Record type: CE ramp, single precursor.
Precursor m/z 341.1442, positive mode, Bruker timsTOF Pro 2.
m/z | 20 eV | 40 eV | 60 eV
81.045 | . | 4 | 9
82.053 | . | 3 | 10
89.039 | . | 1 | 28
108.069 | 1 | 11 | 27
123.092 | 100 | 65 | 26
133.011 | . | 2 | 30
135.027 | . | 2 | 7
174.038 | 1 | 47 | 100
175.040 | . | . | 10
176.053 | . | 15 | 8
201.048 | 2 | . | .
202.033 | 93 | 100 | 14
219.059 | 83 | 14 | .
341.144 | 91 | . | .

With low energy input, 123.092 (C7H11N2+) is the prominent product ion; with high energy input, 174.038 (C10H8NS+) is.
Q: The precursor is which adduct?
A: [M+H]+
Q: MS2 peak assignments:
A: 219.059 C11H11N2OS+, 202.033 C11H8NOS+, 176.053 C10H10NS+, 174.038 C10H8NS+, 123.092 C7H11N2+, 108.069 C6H8N2+, 89.039 C7H5+, 82.053 C4H6N2+
Q: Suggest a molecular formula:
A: C18H20N4OS
Q: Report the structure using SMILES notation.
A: C(NC(=O)c1ccc(-c2csc(C)n2)cc1)(c1ncc[nH]1)C(C)C
